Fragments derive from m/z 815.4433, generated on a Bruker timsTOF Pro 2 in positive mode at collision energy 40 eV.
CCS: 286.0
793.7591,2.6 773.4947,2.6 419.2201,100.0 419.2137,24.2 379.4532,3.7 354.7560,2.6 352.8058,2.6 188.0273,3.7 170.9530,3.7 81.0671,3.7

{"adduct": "[2M+Na]+", "formula": "C21H28N6O2", "smiles": "NC(=O)c1cc(C2CCCN(C(=O)c3ccc(N4CCCCCC4)nc3)C2)[nH]n1"}
